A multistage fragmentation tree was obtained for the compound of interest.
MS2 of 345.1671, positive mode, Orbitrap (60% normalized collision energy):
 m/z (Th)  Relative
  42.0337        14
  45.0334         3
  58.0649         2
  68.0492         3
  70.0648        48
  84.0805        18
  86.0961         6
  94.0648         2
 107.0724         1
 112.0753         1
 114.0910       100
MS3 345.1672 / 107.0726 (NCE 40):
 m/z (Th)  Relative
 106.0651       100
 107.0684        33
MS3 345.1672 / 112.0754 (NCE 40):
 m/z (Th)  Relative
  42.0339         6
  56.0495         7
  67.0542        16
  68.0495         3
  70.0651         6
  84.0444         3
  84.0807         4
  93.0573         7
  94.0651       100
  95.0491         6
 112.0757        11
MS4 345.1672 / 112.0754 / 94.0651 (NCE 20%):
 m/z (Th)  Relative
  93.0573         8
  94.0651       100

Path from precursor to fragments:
C16H21N6O3+, minus C10H11N5O2 gives C6H10NO+, minus H2O gives C6H8N+
adduct	[M+H]+
formula	C16H20N6O3
smiles	NC(=O)c1ccc(C(=O)Nc2cnn(CCN3CCOCC3)c2)nc1
